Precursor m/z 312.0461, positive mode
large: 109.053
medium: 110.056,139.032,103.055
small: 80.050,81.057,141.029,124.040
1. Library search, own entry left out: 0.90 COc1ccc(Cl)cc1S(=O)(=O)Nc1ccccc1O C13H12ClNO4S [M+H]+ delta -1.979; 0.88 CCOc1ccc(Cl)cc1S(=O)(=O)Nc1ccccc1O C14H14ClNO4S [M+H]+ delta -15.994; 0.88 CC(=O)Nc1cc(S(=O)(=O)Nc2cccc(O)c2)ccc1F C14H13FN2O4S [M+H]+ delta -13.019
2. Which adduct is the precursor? [M+H]+
3. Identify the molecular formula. C14H14ClNO3S
4. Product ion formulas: 139.032 C8H8Cl+; 109.053 C6H7NO+; 103.055 C8H7+; 80.050 C5H6N+
5. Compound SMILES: Cc1cc(S(=O)(=O)Nc2cccc(O)c2)c(C)cc1Cl
6. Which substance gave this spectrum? 4-chloro-N-(3-hydroxyphenyl)-2,5-dimethylbenzene-1-sulfonamide
7. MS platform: Bruker timsTOF Pro 2
8. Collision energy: 40 eV
9. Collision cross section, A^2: 168.1
